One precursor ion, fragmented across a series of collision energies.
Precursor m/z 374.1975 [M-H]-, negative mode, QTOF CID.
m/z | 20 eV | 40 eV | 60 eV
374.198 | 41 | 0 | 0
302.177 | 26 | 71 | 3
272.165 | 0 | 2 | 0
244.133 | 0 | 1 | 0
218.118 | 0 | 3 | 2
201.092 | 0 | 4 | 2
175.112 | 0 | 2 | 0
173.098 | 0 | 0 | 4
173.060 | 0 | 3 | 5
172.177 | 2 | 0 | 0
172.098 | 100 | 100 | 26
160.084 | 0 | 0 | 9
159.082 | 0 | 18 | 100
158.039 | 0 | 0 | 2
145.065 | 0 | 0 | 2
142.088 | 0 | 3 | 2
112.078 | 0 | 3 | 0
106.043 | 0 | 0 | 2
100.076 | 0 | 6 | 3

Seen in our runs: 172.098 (C8H14NO3-) tops the low-energy scan, 159.082 (C11H11O-) tops the high-energy scan.
FORMULA	C21H29NO5
SMILES	COc1ccc2c(c1)CCCC2CC(=O)N(CCC(=O)O)C1CCOCC1
